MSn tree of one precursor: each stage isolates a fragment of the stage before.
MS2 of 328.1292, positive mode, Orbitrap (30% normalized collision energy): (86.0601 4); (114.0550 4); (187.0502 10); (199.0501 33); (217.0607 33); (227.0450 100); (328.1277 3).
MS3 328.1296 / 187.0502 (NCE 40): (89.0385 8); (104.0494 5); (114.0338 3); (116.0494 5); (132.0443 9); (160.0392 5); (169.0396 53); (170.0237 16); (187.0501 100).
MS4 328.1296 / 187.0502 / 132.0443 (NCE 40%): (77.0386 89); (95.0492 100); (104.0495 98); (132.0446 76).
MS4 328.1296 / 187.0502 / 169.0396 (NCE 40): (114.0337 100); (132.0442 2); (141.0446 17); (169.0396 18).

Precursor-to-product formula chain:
C17H18N3O4+, minus C7H11NO2 gives C10H7N2O2+, minus C2HNO gives C8H6NO+
C17H18N3O4+, minus C7H11NO2 gives C10H7N2O2+, minus H2O gives C10H5N2O+
Q: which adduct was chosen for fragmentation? [M+H]+
From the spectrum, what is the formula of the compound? C17H17N3O4
Structural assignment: O=C(Cn1cnc2c(oc3ccccc32)c1=O)NC1CCOCC1
